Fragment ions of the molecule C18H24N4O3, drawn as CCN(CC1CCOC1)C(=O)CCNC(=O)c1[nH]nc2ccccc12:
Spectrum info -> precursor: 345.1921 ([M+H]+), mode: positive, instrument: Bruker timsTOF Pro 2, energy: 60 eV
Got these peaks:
big peaks (over 30%)	145.0401
mid-size peaks (5 to 30%)	90.0337	117.0450
small peaks (up to 5%)	130.1229	89.0383
Ion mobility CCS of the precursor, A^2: 186.9
